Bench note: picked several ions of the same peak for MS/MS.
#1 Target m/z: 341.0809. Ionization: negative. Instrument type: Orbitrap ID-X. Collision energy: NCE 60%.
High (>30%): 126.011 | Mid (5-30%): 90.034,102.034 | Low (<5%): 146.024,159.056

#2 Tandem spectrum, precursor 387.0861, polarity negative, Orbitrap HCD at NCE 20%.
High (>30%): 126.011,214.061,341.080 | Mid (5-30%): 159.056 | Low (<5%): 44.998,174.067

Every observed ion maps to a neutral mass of 342.0882 from 341.0809 as [M-H]-; 342.0879 from 387.0861 as [M+HCOO]-.
- Molecular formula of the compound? C17H15ClN4O2
- Major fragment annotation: from the [M+HCOO]- precursor, 341.080 C17H14ClN4O2-, 214.061 C11H8N3O2-, 159.056 C9H7N2O-, 126.011 C6H5ClN-
- Suggested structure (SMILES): Cn1nc(CNC(=O)Nc2ccccc2Cl)c2ccccc2c1=O
